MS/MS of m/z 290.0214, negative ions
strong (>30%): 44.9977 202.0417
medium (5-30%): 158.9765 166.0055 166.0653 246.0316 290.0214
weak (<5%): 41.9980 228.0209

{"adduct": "[M-H]-", "formula": "C14H10ClNO4", "fragments": "246.0316 C13H9ClNO2-, 228.0209 C13H7ClNO-, 202.0417 C12H9ClN-, 166.0653 C12H8N-, 44.9977 CHO2-", "class": "Benzoic acids and derivatives", "groups": "carboxylic acid; aniline nitrogen; benzene ring; aryl chloride", "smiles": "O=C(O)c1ccccc1Nc1cc(Cl)ccc1C(=O)O", "name": "Lobenzarit", "instrument": "Orbitrap ID-X", "collision_energy": "NCE 30%"}
